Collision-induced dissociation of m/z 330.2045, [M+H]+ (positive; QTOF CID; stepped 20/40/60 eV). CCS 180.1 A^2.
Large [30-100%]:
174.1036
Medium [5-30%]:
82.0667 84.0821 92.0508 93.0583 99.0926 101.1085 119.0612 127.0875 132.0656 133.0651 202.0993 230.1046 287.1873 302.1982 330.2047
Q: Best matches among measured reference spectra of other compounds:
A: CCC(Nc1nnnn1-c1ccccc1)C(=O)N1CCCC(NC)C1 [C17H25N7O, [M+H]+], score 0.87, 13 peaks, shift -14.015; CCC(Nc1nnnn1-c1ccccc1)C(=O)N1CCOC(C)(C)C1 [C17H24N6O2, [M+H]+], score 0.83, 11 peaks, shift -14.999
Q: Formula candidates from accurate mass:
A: C16H23N7O (+2.5 ppm), C20H27NO3 (-5.7 ppm), C15H27N3O5 (+6.5 ppm), C13H27N7OS (-7.8 ppm); 23 CHNOPSFCl formulas within 10 ppm
Q: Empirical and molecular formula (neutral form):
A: C16H23N7O
Q: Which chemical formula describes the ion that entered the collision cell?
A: C16H24N7O+
Q: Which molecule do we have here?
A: 1-(3-aminopiperidin-1-yl)-2-[(1-phenyl-1H-1,2,3,4-tetrazol-5-yl)amino]butan-1-one
Q: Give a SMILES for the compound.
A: n1nnn(-c2ccccc2)c1NC(CC)C(=O)N1CCCC(N)C1
